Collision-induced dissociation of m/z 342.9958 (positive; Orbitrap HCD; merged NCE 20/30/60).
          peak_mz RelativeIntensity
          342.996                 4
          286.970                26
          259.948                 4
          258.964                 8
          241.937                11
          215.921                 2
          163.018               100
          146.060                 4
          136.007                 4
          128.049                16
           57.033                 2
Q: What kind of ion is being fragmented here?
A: [M+H]+
Q: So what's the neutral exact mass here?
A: 341.9883
Q: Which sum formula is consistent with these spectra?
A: C12H12BrClN4O
Q: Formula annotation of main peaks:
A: 286.970 C9H9BrClN4+
Q: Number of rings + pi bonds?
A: 8
Q: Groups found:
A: amide; benzene ring; aryl chloride; aryl bromide
Q: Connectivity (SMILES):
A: CCC(=O)NCc1cn(-c2ccc(Br)cc2Cl)nn1
